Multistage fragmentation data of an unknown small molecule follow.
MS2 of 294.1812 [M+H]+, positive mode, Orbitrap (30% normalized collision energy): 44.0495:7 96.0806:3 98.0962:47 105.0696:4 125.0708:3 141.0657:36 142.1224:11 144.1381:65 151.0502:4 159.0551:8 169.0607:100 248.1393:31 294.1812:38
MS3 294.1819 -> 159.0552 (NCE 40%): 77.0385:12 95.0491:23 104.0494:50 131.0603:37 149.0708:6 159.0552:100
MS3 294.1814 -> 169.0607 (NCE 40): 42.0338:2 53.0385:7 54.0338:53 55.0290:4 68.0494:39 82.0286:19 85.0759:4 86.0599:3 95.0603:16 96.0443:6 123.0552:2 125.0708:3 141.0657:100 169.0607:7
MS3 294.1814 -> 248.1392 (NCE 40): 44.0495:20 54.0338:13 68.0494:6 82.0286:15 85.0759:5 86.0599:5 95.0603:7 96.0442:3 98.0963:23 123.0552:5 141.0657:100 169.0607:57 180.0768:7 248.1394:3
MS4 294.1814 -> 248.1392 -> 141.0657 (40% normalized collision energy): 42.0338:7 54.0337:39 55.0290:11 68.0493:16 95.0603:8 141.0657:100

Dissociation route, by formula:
C15H24N3O3+ -(C2H6O)-> C13H18N3O2+
- Which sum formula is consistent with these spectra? C15H23N3O3
- Connectivity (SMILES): Cc1[nH]c(=O)c(C(=O)N2CCCC(COCC)C2)nc1C
